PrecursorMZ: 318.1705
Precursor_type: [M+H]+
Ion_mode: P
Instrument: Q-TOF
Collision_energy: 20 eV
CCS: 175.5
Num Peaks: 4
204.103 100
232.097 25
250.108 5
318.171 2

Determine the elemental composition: C18H23NO4
Which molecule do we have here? 1-[2-(cyclopentyloxy)-2-phenylacetyl]pyrrolidine-3-carboxylic acid
Write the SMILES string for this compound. O=C(O)C1CCN(C(=O)C(OC2CCCC2)c2ccccc2)C1
